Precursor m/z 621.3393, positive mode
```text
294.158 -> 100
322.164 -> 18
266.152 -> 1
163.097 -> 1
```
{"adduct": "[2M+Na]+", "formula": "C16H21N5O", "fragments": "322.164 C16H21N5NaO+", "smiles": "CN(C(=O)Cn1nnc(-c2ccccc2)n1)C1CCCCC1", "name": "N-cyclohexyl-N-methyl-2-(5-phenyl-2H-1,2,3,4-tetrazol-2-yl)acetamide", "instrument": "Bruker timsTOF Pro 2", "collision_energy": "40 eV", "ccs": "253.7"}
